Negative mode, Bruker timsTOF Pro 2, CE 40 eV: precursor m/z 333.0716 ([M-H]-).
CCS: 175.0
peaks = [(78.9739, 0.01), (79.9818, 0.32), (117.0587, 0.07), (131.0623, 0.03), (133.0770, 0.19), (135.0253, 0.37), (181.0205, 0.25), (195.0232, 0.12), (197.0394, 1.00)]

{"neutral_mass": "334.0787", "candidate_formulas": "C16H15FN2O3S (+0.4 ppm), C16H18N2O2S2 (-6.3 ppm), C14H12F2N6S (-7.0 ppm), C8H16F2N4O6S (+9.0 ppm); 97 CHNOPSFCl formulas within 10 ppm", "formula": "C16H15FN2O3S", "fragments": "195.0232 C8H7N2O2S-, 135.0253 C8H4FO-, 117.0587 C8H7N-, 79.9818 H2NO2S-", "rdbe": "10", "smiles": "NS(=O)(=O)c1ccc2c(c1)N(C(=O)Cc1ccccc1F)CC2", "name": "1-[2-(2-fluorophenyl)acetyl]-2,3-dihydro-1H-indole-6-sulfonamide"}
